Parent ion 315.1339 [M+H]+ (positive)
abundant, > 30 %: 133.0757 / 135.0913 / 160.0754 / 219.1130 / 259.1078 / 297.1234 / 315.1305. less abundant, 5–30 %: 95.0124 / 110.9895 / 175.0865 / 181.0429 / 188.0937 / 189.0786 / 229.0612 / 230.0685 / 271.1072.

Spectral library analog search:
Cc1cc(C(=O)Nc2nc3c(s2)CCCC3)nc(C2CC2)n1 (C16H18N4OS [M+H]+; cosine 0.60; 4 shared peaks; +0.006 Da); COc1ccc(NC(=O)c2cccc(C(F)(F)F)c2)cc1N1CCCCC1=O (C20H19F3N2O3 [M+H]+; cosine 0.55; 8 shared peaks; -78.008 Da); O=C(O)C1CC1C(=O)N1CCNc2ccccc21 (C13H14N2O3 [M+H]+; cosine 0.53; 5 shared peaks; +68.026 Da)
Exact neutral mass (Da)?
314.1267
Formulas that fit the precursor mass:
C17H18N2O4 (-0.1 ppm), C9H22N4O6S (+2.0 ppm), C14H19FN2O5 (-3.7 ppm), C12H18F4N2O3 (+4.0 ppm), C10H15FN8O3 (+4.8 ppm); 23 CHNOPSFCl formulas within 5 ppm
Elemental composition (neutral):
C17H18N2O4
Deduce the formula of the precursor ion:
C17H19N2O4+
Tentative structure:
COc1ccc(NC(=O)c2ccco2)cc1N1CCCCC1=O
Instrument:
Orbitrap ID-X
CE:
NCE 45%
